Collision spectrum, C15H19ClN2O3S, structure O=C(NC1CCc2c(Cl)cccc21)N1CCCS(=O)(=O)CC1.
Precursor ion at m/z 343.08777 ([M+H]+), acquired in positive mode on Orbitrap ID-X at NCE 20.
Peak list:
150.05833 | 100 C5H12NO2S+
151.03090 | 52 C9H8Cl+
193.06419 | 13 C6H13N2O3S+
